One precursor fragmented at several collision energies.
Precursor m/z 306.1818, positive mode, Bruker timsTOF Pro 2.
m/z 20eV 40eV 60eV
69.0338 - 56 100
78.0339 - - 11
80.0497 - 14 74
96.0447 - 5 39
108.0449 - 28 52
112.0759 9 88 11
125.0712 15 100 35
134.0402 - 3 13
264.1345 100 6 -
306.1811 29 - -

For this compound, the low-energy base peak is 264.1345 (C13H18N3O3+) and the high-energy base peak is 69.0338 (C4H5O+).
ADDUCT	[M+H]+
FRAGMENTS	264.1345 C13H18N3O3+; 125.0712 C6H9N2O+; 112.0759 C6H10NO+; 108.0449 C6H6NO+; 96.0447 C5H6NO+; 80.0497 C5H6N+; 78.0339 C5H4N+; 69.0338 C4H5O+
FORMULA	C16H23N3O3
SMILES	CCOCC(=O)N1CCC(C(=O)Nc2cc(C)ccn2)CC1
